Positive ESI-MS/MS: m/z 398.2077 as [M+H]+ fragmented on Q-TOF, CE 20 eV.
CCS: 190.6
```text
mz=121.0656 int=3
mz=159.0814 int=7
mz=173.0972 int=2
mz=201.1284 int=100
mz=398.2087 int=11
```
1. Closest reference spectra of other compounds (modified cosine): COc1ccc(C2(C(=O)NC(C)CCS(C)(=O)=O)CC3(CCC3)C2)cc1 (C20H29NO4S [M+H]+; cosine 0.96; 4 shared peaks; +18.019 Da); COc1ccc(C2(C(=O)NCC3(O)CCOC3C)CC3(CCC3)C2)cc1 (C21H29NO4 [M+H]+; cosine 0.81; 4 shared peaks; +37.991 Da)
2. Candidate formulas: C22H27N3O4 (+0.7 ppm), C12H28FN9O3S (-3.9 ppm), C16H32ClN3O6 (+6.2 ppm), C27H27NO2 (-9.5 ppm); 71 CHNOPSFCl formulas within 10 ppm
3. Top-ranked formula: C22H27N3O4
4. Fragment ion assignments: 201.1284 C14H17O+, 159.0814 C11H11O+
5. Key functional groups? amide, methoxy, benzene ring, morpholine
6. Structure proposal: COc1ccc(C2(C(=O)N3CCOC(c4nnc(C)o4)C3)CC3(CCC3)C2)cc1
7. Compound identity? 4-[2-(4-methoxyphenyl)spiro[3.3]heptane-2-carbonyl]-2-(5-methyl-1,3,4-oxadiazol-2-yl)morpholine
